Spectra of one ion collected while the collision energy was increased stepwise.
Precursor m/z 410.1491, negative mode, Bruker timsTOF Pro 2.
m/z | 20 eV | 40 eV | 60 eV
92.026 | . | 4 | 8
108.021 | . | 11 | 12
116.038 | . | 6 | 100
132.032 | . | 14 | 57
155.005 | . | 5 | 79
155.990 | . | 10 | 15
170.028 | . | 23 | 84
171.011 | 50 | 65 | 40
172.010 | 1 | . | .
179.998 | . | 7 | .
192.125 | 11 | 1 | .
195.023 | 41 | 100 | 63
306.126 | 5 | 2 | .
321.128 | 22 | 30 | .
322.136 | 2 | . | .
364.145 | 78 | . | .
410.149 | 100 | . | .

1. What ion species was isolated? [M+HCOO]-
2. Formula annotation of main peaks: 364.145 C16H22N5O3S-
3. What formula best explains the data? C16H23N5O3S
4. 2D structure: CCC1(CO)CCCN1Cc1nnnn1-c1ccc(S(C)(=O)=O)cc1
